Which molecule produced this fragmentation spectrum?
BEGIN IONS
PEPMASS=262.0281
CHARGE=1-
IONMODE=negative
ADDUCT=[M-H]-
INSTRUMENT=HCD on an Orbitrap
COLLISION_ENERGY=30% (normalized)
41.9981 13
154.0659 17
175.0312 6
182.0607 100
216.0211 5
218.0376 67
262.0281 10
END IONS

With [M-H]- as the ion type, we get M = 262.0281 + 1.0073 = 263.0354.
17 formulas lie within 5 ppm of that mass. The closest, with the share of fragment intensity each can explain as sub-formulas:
C5H12Cl2FN5O2 +0.6 ppm, 89%
C6H16Cl2N3O2P -1.3 ppm, 87%
C13H10ClNO3 +1.7 ppm, 100%
C12H10NO4P +2.4 ppm, 100%
C11H6FN3O4 +4.3 ppm, 44%
Fragment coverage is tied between C13H10ClNO3 and C12H10NO4P; the assignment is C13H10ClNO3 (+1.7 ppm, RDBE 9).
Explained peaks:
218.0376 C12H9ClNO-, loss of carbon dioxide (CO2)
216.0211 C12H7ClNO-, loss of formic acid (or H2O + CO) (CH2O2)
182.0607 C12H8NO-, loss of CHClO2
154.0659 C11H8N-, loss of C2HClO3
41.9981 CNO-, loss of C12H9ClO2; cyanate
Pieces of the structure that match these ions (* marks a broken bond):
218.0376 *c1ccc(=O)n(Cc2ccccc2Cl)c1
216.0211 *c1ccc(=O)n(Cc2ccccc2Cl)c1
182.0607 *c1ccc(=O)n(Cc2ccccc2*)c1
Confirmed: O=C(O)c1ccc(=O)n(Cc2ccccc2Cl)c1 (C13H10ClNO3).
